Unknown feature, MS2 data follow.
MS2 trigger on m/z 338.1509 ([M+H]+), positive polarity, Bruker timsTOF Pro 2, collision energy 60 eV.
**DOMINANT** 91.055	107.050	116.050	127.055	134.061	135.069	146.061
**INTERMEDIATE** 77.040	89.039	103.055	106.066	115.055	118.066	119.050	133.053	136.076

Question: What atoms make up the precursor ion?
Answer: C19H20N3O3+
Question: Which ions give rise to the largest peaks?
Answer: 116.050 C8H6N+; 107.050 C7H7O+; 91.055 C7H7+
Question: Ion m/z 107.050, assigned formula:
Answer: C7H7O+
Question: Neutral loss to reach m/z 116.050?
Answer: C11H14N2O3
Question: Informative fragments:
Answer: 91.055 = benzyl/tropylium; 77.040 = phenyl
Question: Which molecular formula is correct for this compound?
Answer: C19H19N3O3
Question: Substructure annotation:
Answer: phenol, nitrile, urea, benzene ring, morpholine
Question: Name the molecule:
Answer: N-[(3-cyanophenyl)methyl]-2-(3-hydroxyphenyl)morpholine-4-carboxamide
Question: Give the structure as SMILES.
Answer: N#Cc1cccc(CNC(=O)N2CCOC(c3cccc(O)c3)C2)c1
